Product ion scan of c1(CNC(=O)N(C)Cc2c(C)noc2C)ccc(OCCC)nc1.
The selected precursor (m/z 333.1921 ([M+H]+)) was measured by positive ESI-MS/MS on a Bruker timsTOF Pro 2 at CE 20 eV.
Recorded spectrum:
mz <- c(110.0609, 141.1031, 151.0511, 193.0981, 291.1459, 333.1927)
abundance <- c(5.9, 13.3, 21.3, 30.7, 79.7, 100.0)
CCS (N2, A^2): 173.4
